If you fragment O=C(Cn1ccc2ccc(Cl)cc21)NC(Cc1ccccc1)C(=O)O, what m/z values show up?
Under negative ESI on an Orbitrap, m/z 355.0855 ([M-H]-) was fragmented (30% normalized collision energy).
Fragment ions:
m/z          intensité    attribution
--------------------------------------
41.9980      33           CNO-
147.0440     15           C9H7O2-
150.0104     46           C8H5ClN-
164.0263     3            C9H7ClN-
164.0704     100          C9H10NO2-
207.0315     32           C10H8ClN2O-
219.0315     6            C11H8ClN2O-
311.0937     6            C18H16ClN2O-
355.0831     3            C19H16ClN2O3-
